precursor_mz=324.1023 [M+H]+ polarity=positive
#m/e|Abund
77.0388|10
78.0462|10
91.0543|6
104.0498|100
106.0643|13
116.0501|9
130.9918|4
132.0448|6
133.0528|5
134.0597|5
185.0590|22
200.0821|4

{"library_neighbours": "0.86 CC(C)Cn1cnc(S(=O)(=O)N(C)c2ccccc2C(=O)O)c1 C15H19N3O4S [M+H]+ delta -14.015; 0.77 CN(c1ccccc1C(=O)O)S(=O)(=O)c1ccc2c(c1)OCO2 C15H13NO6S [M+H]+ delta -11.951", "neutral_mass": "323.0940", "candidate_formulas": "C7H14F5N7S (-0.4 ppm), C13H15FN5O2P (+0.9 ppm), C14H17N3O4S (+3.2 ppm), C15H10FN7O (+6.0 ppm); 65 CHNOPSFCl formulas within 10 ppm", "formula": "C14H17N3O4S", "smiles": "CC(C)n1cnc(S(=O)(=O)N(C)c2ccccc2C(=O)O)c1", "name": "2-[N-methyl-1-(propan-2-yl)-1H-imidazole-4-sulfonamido]benzoic acid", "instrument": "Bruker timsTOF Pro 2", "collision_energy": "60 eV", "ccs": "171.2"}
